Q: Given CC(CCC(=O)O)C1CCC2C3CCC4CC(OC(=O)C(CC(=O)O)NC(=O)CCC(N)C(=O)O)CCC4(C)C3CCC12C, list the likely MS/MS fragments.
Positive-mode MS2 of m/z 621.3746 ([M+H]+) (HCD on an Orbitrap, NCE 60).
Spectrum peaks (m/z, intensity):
74.0235 (0.70) <C2H4NO2+>
81.0697 (0.57) <C6H9+>
84.0443 (0.76) <C4H6NO+>
88.0391 (1.00) <C3H6NO2+>
95.0854 (0.52) <C7H11+>
121.1011 (0.37) <C9H13+>
134.0448 (0.52) <C4H8NO4+>
135.1169 (0.41) <C10H15+>
